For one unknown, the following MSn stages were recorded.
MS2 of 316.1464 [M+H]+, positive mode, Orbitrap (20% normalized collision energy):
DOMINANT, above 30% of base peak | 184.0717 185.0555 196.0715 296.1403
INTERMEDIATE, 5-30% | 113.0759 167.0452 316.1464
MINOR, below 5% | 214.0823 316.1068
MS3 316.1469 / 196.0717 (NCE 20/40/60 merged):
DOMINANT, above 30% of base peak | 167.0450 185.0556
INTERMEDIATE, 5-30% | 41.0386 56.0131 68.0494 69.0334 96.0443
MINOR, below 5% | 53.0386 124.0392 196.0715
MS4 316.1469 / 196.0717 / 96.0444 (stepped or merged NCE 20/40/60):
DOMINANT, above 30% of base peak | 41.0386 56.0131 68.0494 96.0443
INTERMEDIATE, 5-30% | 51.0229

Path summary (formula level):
C14H20F2N3O3+, minus C6H10F2 gives C8H10N3O3+, minus C3H4N2O2 gives C5H6NO+
{"formula": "C14H19F2N3O3", "name": "(3aR,6aS)-N-[(2,2-difluorocyclohexyl)methyl]-4,6-dioxo-octahydropyrrolo[3,4-c]pyrrole-2-carboxamide", "smiles": "O=C1NC(=O)C2CN(C(=O)NCC3CCCCC3(F)F)CC12"}
